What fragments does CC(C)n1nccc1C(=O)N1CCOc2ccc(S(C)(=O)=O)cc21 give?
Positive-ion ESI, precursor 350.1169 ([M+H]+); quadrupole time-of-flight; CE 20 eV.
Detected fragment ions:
```text
95.0247 <100%> C4H3N2O+
308.0709 <77%> C13H14N3O4S+
350.1176 <52%> C16H20N3O4S+
229.0853 <11%>
```
